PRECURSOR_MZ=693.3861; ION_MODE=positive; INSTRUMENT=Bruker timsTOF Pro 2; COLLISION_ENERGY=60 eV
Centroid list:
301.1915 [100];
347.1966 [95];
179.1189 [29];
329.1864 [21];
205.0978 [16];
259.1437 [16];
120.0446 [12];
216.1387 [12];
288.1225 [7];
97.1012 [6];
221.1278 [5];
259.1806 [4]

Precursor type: [2M+H]+
Identify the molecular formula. C19H26N2O4
Looking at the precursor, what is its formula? C38H53N4O8+
What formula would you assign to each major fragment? 329.1864 C19H25N2O3+, 301.1915 C18H25N2O2+, 179.1189 C10H15N2O+
Structural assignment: CC(C)NC(=O)c1ccc(NC(=O)CC2(C(=O)O)CCCCC2)cc1
What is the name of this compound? 1-[({4-[(propan-2-yl)carbamoyl]phenyl}carbamoyl)methyl]cyclohexane-1-carboxylic acid
